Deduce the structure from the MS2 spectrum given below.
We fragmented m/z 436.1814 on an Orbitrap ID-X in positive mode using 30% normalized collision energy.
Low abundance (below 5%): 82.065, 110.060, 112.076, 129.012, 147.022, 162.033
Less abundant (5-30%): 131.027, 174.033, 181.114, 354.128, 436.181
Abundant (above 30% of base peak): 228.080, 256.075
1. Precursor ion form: [M+H]+
2. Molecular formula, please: C20H26FN5O3S
3. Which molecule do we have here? 1-(4-FLUOROPHENYL)-4-{1-[(1-METHYL-1H-IMIDAZOL-4-YL)SULFONYL]PIPERIDINE-4-CARBONYL}PIPERAZINE
4. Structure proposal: Cn1cnc(S(=O)(=O)N2CCC(C(=O)N3CCN(c4ccc(F)cc4)CC3)CC2)c1
